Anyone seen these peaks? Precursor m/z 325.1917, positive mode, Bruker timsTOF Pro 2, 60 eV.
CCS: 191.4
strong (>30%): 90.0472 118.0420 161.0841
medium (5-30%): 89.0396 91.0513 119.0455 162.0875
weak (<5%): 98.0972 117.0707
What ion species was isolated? [M+H]+. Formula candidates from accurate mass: C20H24N2O2 (+2.0 ppm), C15H25ClN6 (+4.6 ppm), C15H22F2N6 (-9.2 ppm); 27 CHNOPSFCl formulas within 10 ppm. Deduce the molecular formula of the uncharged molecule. C20H24N2O2. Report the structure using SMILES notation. O=C(NCCN1CCCC1)c1ccc(COc2ccccc2)cc1.
